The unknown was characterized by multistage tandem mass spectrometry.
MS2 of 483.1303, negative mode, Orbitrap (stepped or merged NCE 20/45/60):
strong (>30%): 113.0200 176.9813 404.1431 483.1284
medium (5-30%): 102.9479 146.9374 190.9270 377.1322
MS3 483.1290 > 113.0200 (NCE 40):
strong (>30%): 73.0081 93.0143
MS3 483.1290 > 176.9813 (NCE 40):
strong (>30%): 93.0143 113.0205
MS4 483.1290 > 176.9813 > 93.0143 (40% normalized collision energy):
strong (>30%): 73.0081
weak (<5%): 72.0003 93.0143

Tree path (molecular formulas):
C24H21F2N4O3S- -(C18H18N4O3S)-> C6H3F2-
Adduct: [M-H]-
Formula: C24H22F2N4O3S
Class: Phenylbenzimidazoles
Name: 4-[5-(3,5-DIFLUOROBENZENESULFONAMIDO)-1-METHYL-1H-1,3-BENZODIAZOL-2-YL]-N-(PROPAN-2-YL)BENZAMIDE
Smiles: S(=O)(=O)(Nc1ccc2c(c1)nc(-c1ccc(C(=O)NC(C)C)cc1)n2C)c1cc(F)cc(F)c1
